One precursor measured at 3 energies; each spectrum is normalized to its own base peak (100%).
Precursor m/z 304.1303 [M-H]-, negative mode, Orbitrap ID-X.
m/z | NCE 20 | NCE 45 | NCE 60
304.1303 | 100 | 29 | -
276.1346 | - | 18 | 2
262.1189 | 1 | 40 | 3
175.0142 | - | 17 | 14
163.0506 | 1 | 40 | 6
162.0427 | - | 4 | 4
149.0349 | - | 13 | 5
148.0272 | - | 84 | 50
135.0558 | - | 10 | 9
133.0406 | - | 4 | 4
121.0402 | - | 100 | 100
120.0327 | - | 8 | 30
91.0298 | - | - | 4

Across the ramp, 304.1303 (C15H18N3O4-) is the base peak at the low end and 121.0402 (C6H5N2O-) at the high end.
FORMULA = C15H19N3O4
SMILES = NC(C(=O)Nc1ccc2c(c1)OCC(=O)N2)C1CCOCC1
